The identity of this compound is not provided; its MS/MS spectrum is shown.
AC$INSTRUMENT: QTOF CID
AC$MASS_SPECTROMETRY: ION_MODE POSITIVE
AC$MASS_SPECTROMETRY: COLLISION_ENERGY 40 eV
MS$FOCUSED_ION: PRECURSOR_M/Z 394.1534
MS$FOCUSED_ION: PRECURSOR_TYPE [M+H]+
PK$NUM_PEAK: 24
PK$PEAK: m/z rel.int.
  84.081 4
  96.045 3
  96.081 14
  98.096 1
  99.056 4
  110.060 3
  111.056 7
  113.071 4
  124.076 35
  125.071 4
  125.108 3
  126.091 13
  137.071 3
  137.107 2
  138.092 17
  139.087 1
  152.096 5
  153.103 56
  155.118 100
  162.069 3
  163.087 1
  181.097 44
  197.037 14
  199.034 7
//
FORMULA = C19H24ClN3O4
SMILES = CN1CC2C(CCCN2C(=O)NCCc2cc(Cl)c3c(c2)OCCO3)C1=O
